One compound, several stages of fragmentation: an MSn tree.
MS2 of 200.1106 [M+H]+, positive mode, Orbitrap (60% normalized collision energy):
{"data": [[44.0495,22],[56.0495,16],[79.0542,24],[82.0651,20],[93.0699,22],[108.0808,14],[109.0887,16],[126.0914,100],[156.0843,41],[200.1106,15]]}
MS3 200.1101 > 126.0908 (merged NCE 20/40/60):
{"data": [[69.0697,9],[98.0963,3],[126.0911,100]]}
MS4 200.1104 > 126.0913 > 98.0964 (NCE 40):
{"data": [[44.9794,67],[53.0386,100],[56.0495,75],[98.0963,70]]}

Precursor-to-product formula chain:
C10H18NOS+ -(C3H6S)-> C7H12NO+ -(CO)-> C6H12N+
Formula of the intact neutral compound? C10H17NOS
Can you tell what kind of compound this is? Organoheterocyclic compounds > Azaspirodecane derivatives
Structure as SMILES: C1CN2CCC1C1(CSC(C)O1)C2
Which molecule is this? Cevimeline
